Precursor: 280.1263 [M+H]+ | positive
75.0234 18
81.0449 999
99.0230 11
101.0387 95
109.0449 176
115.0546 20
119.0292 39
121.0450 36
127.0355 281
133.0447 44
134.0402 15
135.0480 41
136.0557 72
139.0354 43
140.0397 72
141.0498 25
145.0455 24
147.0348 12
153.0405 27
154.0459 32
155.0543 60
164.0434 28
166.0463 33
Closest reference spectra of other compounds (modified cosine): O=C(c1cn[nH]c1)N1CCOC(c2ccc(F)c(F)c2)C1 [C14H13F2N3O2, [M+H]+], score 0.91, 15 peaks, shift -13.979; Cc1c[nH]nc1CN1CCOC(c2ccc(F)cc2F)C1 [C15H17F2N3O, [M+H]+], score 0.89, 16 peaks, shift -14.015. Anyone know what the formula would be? C14H15F2N3O. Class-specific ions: 109.0449 = fluorobenzyl. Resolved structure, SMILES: Fc1ccc(C2CN(Cc3c[nH]cn3)CCO2)c(F)c1. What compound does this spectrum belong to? 2-(2,4-difluorophenyl)-4-[(1H-imidazol-4-yl)methyl]morpholine. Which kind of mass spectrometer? Bruker timsTOF Pro 2. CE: 60 eV. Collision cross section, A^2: 161.1.
